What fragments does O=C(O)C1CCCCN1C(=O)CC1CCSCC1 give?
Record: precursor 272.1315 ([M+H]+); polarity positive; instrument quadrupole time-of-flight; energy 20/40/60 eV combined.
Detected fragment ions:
strong (>30%): 84.081 [C5H10N+] 99.027 [C5H7S+] 115.058 [C6H11S+] 130.087 [C6H12NO2+] 143.053 [C7H11OS+]
medium (5-30%): 81.070 [C6H9+]
weak (<5%): 65.039 [C5H5+] 79.055 [C6H7+] 87.027 [C4H7S+]
CCS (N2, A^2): 161.2
